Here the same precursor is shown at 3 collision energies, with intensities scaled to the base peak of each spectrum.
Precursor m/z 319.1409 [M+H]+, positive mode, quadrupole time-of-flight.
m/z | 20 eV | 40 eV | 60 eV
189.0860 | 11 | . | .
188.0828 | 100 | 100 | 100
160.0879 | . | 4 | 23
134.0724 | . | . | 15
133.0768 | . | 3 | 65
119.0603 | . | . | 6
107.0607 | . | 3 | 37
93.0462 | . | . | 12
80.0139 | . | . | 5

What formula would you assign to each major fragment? 188.0828 C10H10N3O+; 160.0879 C9H10N3+
Formula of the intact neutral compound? C15H18N4O4
Proposed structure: Cc1cc(C)n2nc(C)c(C(=O)N3CCOC(C(=O)O)C3)c2n1
